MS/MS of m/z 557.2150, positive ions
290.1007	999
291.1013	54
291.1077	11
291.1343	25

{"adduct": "[2M+Na]+", "formula": "C14H13N5O", "instrument": "Bruker timsTOF Pro 2", "collision_energy": "stepped 20/40/60 eV", "ccs": "246.5"}
